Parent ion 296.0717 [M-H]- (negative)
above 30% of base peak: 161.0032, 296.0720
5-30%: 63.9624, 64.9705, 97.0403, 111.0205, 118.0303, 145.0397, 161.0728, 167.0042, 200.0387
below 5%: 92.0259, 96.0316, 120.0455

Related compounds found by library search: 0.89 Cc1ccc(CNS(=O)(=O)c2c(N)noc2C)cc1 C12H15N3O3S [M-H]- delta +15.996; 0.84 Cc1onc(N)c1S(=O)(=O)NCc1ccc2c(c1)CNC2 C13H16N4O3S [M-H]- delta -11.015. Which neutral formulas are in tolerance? C9H16FN3O5S (-1.7 ppm), C12H15N3O4S (+2.2 ppm), C7H10F3N7O3 (-2.5 ppm), C14H16ClNO4 (+7.4 ppm); 44 CHNOPSFCl formulas within 10 ppm. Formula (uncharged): C12H15N3O4S. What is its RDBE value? 7. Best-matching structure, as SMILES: COc1ccc(CNS(=O)(=O)c2c(N)noc2C)cc1. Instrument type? Bruker timsTOF Pro 2. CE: 20/40/60 eV combined. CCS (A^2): 167.5.
